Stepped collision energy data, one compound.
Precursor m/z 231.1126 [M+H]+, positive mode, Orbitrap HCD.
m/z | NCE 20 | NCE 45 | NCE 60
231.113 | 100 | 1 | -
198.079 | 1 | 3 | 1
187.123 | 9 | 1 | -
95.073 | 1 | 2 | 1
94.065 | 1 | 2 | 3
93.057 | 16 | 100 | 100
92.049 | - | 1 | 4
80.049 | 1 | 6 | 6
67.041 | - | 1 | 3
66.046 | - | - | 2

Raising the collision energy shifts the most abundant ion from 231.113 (C13H15N2O2+) to 93.057 (C6H7N+).
Can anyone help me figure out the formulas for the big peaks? 93.057 C6H7N+
Anyone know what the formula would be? C13H14N2O2
Enter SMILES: Cc1cc(C(=O)O)c(C)n1Cc1ccncc1
